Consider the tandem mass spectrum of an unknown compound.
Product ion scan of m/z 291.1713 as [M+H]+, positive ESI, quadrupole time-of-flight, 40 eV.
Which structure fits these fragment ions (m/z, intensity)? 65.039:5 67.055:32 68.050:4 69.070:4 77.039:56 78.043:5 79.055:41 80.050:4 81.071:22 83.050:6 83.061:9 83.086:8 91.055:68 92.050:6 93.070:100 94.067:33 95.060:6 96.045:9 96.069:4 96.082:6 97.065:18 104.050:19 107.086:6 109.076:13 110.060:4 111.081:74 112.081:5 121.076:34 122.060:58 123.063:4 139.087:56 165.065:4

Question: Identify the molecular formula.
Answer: C16H22N2O3
Question: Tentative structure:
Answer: C=CC1OCCC1c1noc(CC2CCC3(CCC3)O2)n1
